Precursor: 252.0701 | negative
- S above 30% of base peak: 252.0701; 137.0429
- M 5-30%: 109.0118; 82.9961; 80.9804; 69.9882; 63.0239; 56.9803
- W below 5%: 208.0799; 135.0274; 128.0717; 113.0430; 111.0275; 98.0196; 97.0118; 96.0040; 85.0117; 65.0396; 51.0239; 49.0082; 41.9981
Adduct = [M-H]-
Neutral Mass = 253.0773
Candidate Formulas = C12H15NO3S (+0.4 ppm), C10H9F2N5O (-0.6 ppm), C6H16N5O2PS (+4.5 ppm); 9 CHNOPSFCl formulas within 5 ppm
Formula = C12H15NO3S
Fragments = 137.0429 C8H9S-; 109.0118 C6H5S-; 82.9961 C4H3S-; 80.9804 C4HS-
Smiles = CC(NC(=O)c1csc2c1CCCC2)C(=O)O
Instrument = Orbitrap ID-X, MSn scans merged into one pseudo-MS2
Collision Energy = NCE 20/30/40/45/60 merged
